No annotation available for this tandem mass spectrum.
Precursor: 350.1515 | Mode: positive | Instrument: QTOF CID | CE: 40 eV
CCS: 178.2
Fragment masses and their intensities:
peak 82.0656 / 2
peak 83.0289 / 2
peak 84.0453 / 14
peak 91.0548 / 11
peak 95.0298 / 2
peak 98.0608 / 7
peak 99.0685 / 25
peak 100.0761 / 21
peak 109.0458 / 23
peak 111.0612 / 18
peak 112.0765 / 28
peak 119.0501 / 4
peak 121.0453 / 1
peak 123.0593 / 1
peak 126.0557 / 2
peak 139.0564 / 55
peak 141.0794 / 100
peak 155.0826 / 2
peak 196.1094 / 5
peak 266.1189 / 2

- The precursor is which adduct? [M+H]+
- Which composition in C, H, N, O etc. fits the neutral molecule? C17H20FN3O4
- SMILES: Cc1ccc(F)c(OCC(=O)N2CCOC(C)C2c2nc(C)no2)c1
